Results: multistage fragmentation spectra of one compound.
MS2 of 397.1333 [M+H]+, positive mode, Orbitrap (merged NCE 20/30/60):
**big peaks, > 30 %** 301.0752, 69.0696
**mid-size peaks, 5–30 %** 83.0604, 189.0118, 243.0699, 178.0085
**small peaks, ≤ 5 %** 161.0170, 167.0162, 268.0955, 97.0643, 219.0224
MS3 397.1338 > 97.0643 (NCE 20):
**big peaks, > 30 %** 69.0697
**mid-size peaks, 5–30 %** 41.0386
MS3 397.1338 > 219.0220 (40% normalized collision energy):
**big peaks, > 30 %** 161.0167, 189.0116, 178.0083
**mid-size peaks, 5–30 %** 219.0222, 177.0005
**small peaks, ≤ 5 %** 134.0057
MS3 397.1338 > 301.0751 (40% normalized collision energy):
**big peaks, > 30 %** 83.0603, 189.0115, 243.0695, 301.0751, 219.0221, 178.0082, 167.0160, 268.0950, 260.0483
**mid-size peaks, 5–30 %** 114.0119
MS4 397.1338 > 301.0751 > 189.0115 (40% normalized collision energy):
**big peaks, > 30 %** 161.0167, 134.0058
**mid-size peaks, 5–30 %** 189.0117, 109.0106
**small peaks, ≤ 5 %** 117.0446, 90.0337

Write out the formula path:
C20H21N4O3S+ -(C14H12N4O2S)-> C6H9O+
C20H21N4O3S+ -(C6H8O)-> C14H13N4O2S+
1. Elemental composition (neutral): C20H20N4O3S
2. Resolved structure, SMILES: Cc1cc(NC(=O)C2CCCC2)n(-c2nc(-c3ccc4c(c3)OCO4)cs2)n1
